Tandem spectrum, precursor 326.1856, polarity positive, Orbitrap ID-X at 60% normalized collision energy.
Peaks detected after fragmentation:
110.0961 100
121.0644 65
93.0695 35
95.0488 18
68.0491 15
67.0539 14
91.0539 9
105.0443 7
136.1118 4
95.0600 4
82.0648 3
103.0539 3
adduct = [M+H]+
formula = C19H23N3O2
smiles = C(C)(Oc1ccccc1)C(=O)N1C2CCC1CC(n1cccn1)C2
